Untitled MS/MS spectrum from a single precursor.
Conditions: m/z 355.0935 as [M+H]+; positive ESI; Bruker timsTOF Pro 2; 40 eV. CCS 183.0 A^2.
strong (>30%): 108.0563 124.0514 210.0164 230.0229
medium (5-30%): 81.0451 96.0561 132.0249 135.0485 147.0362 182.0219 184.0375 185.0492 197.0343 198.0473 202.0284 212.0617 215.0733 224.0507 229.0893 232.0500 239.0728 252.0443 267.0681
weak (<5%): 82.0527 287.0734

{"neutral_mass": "354.0852", "precursor_ion": "C14H11F4N6O+", "fragments": "124.0514 C5H6N3O+; 96.0561 C4H6N3+; 82.0527 C4H6N2+; 81.0451 C4H5N2+", "formula": "C14H10F4N6O", "rdbe": "11", "groups": "amide; benzene ring; pyrazole; trifluoromethyl; aryl fluoride", "smiles": "Cn1cc(NC(=O)c2nnn(-c3ccc(F)cc3)c2C(F)(F)F)cn1"}
